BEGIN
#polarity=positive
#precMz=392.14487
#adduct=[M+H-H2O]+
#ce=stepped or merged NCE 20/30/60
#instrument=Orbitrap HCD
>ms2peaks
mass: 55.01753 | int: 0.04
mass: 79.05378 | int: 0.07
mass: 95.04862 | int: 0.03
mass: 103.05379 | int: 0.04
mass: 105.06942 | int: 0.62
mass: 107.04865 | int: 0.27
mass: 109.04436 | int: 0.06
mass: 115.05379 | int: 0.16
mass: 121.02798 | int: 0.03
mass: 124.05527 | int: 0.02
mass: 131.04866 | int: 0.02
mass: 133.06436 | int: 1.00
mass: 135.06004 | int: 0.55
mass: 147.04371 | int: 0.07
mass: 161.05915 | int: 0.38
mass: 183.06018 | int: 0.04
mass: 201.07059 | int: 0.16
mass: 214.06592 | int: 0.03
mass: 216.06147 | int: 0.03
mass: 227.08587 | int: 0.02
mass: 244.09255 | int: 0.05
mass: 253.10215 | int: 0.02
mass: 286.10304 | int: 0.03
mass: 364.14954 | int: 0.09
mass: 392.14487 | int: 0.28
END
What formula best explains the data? C24H21F2NO3
What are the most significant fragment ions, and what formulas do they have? 161.05915 C10H9O2+; 135.06004 C9H8F+; 133.06436 C9H9O+; 107.04865 C7H7O+; 105.06942 C8H9+
What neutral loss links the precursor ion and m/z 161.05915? C14H11F2N
Known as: 1-(4-Fluorophenyl)-3-(3-(4-fluorophenyl)-3-hydroxypropyl)-4-(4-hydroxyphenyl)azetidin-2-one
Inferred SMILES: O=C1C(CCC(O)c2ccc(F)cc2)C(c2ccc(O)cc2)N1c1ccc(F)cc1
